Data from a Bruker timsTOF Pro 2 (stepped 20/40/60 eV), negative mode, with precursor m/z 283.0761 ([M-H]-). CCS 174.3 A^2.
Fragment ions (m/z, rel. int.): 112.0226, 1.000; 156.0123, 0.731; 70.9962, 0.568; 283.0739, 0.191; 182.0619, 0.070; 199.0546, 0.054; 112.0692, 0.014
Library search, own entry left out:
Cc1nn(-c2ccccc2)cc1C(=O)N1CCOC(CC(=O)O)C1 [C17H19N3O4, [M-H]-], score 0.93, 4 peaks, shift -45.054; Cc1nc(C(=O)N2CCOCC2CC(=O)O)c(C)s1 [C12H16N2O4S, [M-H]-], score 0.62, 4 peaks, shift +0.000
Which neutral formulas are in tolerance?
C12H16N2O4S (+1.1 ppm), C10H21O5PS (-4.8 ppm), C8H16N2O9 (-7.8 ppm); 43 CHNOPSFCl formulas within 10 ppm
Which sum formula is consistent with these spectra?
C12H16N2O4S
Formula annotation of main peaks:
199.0546 C8H11N2O2S-, 112.0226 C5H6NS-
Name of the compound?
2-[4-(2,4-dimethyl-1,3-thiazole-5-carbonyl)morpholin-2-yl]acetic acid
Resolved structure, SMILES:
Cc1nc(C)c(C(=O)N2CCOC(CC(=O)O)C2)s1
